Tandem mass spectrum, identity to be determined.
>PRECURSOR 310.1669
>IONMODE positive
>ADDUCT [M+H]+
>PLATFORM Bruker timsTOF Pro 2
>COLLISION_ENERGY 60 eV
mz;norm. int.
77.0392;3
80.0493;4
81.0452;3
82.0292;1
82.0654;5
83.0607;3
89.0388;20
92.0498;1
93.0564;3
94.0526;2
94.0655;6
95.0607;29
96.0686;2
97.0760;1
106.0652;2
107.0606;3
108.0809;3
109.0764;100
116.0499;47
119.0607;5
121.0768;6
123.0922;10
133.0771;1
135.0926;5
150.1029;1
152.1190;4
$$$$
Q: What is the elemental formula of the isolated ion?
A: C17H20N5O+
Q: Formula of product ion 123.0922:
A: C7H11N2+
Q: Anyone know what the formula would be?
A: C17H19N5O
Q: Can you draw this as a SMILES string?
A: Cn1ncc2c1CCCN(C(=O)NCc1ccc(C#N)cc1)C2
